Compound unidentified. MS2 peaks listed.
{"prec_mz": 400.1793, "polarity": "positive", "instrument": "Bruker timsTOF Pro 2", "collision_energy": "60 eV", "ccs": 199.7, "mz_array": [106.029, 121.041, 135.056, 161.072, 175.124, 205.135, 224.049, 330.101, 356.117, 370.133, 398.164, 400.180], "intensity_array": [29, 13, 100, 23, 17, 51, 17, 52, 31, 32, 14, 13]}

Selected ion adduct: [M+H]+. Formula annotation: C22H26ClN3O2. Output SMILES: CC1CCN(c2ccc(C(=O)N3CCOC(c4ccc(Cl)cc4)C3)cn2)CC1.
